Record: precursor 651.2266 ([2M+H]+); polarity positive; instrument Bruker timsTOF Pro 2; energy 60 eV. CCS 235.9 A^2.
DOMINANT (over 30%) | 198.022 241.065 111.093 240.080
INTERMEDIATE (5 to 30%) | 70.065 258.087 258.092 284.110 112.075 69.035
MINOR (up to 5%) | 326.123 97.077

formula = C14H19N3O4S
fragments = 240.080 C10H14N3O2S+; 198.022 C8H8NO3S+; 111.093 C6H11N2+
smiles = CNS(=O)(=O)c1ccc(C(=O)N2CCNC(=O)CC2C)cc1
